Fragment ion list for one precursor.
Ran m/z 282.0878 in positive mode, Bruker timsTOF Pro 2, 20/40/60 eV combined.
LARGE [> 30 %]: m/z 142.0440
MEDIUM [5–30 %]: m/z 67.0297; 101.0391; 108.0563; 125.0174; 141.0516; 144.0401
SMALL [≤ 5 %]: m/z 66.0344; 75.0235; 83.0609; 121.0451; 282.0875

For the [M+H]+ case the neutral comes to 282.0878 - 1.0073 = 281.0805 Da.
32 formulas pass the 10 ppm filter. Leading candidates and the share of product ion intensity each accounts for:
C7H13ClFN7O2 +0.7 ppm, 100%
C8H11N9OS -0.7 ppm, 94%
C12H12FN3O4 -2.4 ppm, 95%
C13H13F2N3S +2.5 ppm, 100%
C8H8FN9O2 +7.2 ppm, 95%
Coverage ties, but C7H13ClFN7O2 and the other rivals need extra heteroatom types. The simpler C13H13F2N3S is right (+2.5 ppm; RDBE 8).
Top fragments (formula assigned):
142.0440 C5H8N3S+, loss of C8H6F2
141.0516 C8H7F2+, loss of C5H7N3S
125.0174 C5H5N2S+, loss of C8H9F2N
121.0451 C8H6F+, loss of C5H8FN3S
108.0563 C5H6N3+, loss of C8H8F2S
101.0391 C8H5+, loss of C5H9F2N3S
Here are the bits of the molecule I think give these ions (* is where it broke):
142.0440 *Sc1nc(C)cc(N)n1
141.0516 *C(C)c1c(F)cccc1F
125.0174 *Sc1nc(*)cc(C)n1
108.0563 *c1nc(C)cc(N)n1
Structure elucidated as Cc1cc(N)nc(SC(C)c2c(F)cccc2F)n1; its formula is C13H13F2N3S.
